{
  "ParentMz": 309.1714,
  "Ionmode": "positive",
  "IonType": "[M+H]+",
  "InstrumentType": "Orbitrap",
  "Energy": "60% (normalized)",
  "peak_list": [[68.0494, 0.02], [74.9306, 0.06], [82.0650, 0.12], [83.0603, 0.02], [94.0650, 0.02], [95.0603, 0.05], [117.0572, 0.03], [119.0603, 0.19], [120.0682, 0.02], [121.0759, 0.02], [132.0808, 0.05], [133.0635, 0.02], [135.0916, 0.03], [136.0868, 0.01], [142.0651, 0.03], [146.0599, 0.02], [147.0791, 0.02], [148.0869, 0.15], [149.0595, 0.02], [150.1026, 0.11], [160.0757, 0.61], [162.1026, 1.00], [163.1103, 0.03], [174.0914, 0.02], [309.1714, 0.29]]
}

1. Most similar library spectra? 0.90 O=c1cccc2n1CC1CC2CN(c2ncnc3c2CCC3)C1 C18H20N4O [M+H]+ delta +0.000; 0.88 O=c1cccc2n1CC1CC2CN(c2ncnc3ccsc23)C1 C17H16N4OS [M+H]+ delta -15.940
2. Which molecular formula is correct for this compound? C18H20N4O
3. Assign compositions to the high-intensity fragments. 162.1026 C9H12N3+, 160.0757 C10H10NO+, 119.0603 C7H7N2+
4. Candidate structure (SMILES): O=c1cccc2n1CC1CC2CN(c2ccnc(C3CC3)n2)C1
